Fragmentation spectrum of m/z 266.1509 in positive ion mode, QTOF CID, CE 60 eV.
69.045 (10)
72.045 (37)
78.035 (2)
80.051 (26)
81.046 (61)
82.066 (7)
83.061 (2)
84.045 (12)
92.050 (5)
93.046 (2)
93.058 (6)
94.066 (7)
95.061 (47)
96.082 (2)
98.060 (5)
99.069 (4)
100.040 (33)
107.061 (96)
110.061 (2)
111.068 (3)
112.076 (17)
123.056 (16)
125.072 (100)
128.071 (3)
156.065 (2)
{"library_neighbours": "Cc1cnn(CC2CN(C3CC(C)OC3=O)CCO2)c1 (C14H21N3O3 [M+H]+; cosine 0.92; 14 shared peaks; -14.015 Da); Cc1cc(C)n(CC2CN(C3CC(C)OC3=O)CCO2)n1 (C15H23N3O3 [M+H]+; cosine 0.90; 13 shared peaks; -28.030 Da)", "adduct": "[M+H]+", "neutral_mass": "265.1426", "formula": "C13H19N3O3", "precursor_ion": "C13H20N3O3+", "fragments": "125.072 C6H9N2O+; 112.076 C6H10NO+; 107.061 C6H7N2+; 100.040 C4H6NO2+; 95.061 C5H7N2+; 81.046 C4H5N2+; 80.051 C5H6N+; 72.045 C3H6NO+", "smiles": "CC1CC(N2CCOC(Cn3cccn3)C2)C(=O)O1", "name": "5-methyl-3-{2-[(1H-pyrazol-1-yl)methyl]morpholin-4-yl}oxolan-2-one"}
